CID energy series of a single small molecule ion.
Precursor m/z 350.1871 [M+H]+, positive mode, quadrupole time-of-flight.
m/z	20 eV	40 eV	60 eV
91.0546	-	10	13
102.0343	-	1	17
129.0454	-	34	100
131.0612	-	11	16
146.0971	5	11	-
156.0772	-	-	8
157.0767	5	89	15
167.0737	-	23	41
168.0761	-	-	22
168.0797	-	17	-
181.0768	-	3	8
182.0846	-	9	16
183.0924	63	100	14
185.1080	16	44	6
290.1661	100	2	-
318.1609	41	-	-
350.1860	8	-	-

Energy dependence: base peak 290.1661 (C19H20N3+) at low CE -> 129.0454 (C8H5N2+) at high CE.
Question: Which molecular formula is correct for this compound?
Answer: C21H23N3O2
Question: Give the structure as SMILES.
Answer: COC(C(=O)NC1CCN(c2ccccc2C#N)CC1)c1ccccc1
Question: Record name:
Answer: N-[1-(2-cyanophenyl)piperidin-4-yl]-2-methoxy-2-phenylacetamide
